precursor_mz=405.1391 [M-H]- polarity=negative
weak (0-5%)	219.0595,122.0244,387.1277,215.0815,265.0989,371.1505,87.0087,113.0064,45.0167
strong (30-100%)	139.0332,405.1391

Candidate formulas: C22H22N4O2S (+0.1 ppm), C15H28F2O8S (-2.3 ppm), C13H28ClFN4O5S (+2.7 ppm), C13H23ClN8O5 (-4.0 ppm); 80 CHNOPSFCl formulas within 5 ppm
Formula: C22H22N4O2S
Looking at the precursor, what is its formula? C22H21N4O2S-
Molecular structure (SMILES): c1c(C)nc(SCc2ccc(C(=O)NCCc3c[nH]c4ccccc34)o2)nc1C
Instrument: Orbitrap ID-X
Energy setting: NCE 20%
